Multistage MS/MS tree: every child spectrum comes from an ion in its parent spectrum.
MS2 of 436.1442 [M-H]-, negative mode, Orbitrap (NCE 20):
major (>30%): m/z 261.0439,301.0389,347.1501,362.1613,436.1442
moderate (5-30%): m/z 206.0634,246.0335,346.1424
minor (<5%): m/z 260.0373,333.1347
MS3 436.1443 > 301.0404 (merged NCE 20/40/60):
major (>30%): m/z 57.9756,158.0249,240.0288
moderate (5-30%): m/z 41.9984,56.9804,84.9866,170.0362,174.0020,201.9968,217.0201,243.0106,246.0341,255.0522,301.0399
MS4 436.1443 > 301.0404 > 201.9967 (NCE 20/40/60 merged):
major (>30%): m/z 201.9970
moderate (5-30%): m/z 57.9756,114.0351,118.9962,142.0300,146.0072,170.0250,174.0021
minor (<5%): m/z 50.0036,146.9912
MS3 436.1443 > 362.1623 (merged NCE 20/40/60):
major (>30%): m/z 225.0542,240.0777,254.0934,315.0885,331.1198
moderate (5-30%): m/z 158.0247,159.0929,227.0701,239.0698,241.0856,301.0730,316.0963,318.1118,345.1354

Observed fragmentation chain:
C22H22N5O3S- -(C9H13N)-> C13H9N4O3S-
Candidate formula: C22H23N5O3S. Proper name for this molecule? 2-{[4-amino-5-(7-methoxy-1-benzofuran-2-yl)-4H-1,2,4-triazol-3-yl]sulfanyl}-N-[2-(propan-2-yl)phenyl]acetamide. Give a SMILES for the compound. COc1cccc2cc(-c3nnc(SCC(=O)Nc4ccccc4C(C)C)n3N)oc12.
